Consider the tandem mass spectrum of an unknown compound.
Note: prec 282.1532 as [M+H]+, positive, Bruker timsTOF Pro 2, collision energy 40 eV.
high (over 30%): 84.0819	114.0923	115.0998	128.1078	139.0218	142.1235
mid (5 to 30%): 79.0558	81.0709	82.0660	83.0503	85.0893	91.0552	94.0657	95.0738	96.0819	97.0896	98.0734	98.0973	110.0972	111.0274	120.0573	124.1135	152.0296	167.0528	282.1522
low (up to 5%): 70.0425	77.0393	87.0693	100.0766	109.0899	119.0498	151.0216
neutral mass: 281.1449
diagnostic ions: 84.0819 = tetrahydropyridinium (piperidine type)
formula: C15H23NO2S
groups: alcohol, tertiary amine, thioether, benzene ring, piperidine
smiles: CSc1ccc(OCCN2CCC(CO)CC2)cc1
